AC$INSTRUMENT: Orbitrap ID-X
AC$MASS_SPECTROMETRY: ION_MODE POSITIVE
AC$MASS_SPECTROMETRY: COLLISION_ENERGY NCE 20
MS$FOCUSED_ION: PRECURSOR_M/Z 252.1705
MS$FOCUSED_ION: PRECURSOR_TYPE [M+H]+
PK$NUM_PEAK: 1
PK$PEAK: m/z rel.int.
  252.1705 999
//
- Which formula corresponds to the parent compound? C13H21N3O2
